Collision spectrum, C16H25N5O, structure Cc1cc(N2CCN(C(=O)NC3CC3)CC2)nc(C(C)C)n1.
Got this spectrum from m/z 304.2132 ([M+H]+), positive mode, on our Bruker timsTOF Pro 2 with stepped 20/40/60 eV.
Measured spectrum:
STRONG:
221.1767 [C12H21N4+] 304.2141 [C16H26N5O+]
MEDIUM:
137.1045 164.1186 [C9H14N3+] 178.1341 [C10H16N3+] 205.1454 [C11H17N4+] 247.1557 [C13H19N4O+]
CCS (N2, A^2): 180.6
